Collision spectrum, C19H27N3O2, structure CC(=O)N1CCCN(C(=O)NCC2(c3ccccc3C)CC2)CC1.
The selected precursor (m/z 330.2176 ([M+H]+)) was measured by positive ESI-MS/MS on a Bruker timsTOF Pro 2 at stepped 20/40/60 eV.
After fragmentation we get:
72.0443;21 [C3H6NO+] 84.0808;102 [C5H10N+] 91.0543;81 [C7H7+] 99.0553;36 [C4H7N2O+] 99.0918;35 [C5H11N2+] 100.0758;315 [C5H10NO+] 101.1075;288 [C5H13N2+] 105.0700;69 [C8H9+] 115.0546;142 [C9H7+] 117.0701;280 [C9H9+] 126.0917;37 [C7H12NO+] 127.0870;690 [C6H11N2O+] 129.0701;23 [C10H9+] 130.0779;43 [C10H10+] 143.1184;999 [C7H15N2O+] 145.1014;163 [C11H13+] 169.0976;174 [C8H13N2O2+] 186.1241;125 [C8H16N3O2+] 330.2178;252 [C19H28N3O2+]
Ion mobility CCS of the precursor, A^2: 172.4
